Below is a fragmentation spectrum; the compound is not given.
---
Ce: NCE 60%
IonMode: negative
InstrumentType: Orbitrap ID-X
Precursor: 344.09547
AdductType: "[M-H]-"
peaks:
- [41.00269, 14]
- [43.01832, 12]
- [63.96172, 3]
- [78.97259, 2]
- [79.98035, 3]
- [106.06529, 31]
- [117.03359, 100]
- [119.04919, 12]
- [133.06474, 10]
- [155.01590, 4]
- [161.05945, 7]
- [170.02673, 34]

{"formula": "C18H19NO4S", "smiles": "c1cccc2cc(C(O)CCNS(=O)(=O)c3cccc(C)c3)oc12"}
